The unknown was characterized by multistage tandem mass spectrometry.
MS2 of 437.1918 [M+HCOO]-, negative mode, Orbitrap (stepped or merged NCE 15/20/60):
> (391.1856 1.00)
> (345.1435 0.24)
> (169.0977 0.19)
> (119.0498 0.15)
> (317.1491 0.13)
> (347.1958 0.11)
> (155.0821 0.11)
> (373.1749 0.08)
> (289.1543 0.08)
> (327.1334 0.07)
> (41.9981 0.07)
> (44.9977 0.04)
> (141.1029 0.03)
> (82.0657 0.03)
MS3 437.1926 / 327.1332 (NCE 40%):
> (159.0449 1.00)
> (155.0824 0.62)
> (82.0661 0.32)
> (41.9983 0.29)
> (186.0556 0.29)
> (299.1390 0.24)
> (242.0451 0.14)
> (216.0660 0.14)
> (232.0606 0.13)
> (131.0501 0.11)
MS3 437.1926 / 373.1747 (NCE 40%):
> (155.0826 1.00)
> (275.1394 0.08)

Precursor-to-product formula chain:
C21H29N2O8-, minus C3H10O4 gives C18H19N2O4-
formula	C20H28N2O6
smiles	CCOC(=O)C1OC1C(=O)NC(CC(C)C)C(=O)NCCc1ccc(O)cc1
name	JPM-OEt
